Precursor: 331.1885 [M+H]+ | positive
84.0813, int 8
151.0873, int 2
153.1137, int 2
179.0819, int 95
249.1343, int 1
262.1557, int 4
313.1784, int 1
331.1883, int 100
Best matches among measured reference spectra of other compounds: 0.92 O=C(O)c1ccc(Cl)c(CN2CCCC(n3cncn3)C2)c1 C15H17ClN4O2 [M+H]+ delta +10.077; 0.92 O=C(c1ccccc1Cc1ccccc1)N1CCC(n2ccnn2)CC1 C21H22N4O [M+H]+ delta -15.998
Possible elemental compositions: C16H22N6O2 (+2.4 ppm), C8H27ClN10S (-5.2 ppm), C13H26N6O2S (-7.8 ppm), C14H21F3N6 (+9.8 ppm); 38 CHNOPSFCl formulas within 10 ppm
Molecular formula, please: C16H22N6O2
Report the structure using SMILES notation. O=C(CCCc1nc(C2CC2)no1)N1CCCC(n2cncn2)C1
Instrument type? Bruker timsTOF Pro 2
Energy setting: 20 eV
CCS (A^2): 172.3
